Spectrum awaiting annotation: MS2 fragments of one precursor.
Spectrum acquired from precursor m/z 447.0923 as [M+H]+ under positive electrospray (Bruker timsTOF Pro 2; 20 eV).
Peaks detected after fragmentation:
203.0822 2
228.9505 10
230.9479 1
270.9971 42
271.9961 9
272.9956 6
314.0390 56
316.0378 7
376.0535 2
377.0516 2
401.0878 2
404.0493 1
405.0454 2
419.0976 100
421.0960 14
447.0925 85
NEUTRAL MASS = 446.0841
FRAGMENTS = 419.0976 C20H24BrN2O3+; 314.0390 C13H17BrNO3+; 270.9971 C11H12BrO3+; 228.9505 C8H6BrO3+
FORMULA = C21H23BrN2O4
RDBE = 11
SMILES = C1(c2ccccc2)C(=O)NCCN1C(=O)c1cc(Br)c(OCCC)c(OC)c1
